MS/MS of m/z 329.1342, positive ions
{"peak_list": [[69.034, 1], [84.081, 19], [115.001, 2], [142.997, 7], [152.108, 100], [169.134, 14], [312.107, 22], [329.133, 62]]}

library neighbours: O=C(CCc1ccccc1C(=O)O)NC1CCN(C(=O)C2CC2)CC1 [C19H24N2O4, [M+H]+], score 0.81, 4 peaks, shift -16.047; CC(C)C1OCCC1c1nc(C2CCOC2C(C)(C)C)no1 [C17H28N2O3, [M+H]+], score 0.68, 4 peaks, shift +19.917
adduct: [M+H]+
neutral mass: 328.1257
candidate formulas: C20H18F2O2 (-1.7 ppm), C16H25O3PS (+2.2 ppm), C15H21FN2O3S (+3.8 ppm), C26H16 (+5.3 ppm), C14H29ClO2S2 (-8.6 ppm); 60 CHNOPSFCl formulas within 10 ppm
formula: C15H21FN2O3S
fragments: 312.107 C15H19FNO3S+, 169.134 C9H17N2O+, 142.997 C6H4FOS+, 84.081 C5H10N+
smiles: S(=O)(=O)(c1ccc(F)cc1)C(C)CC(=O)N1CCCC1CN
instrument: Bruker timsTOF Pro 2
collision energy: stepped 20/40/60 eV
ccs: 171.1
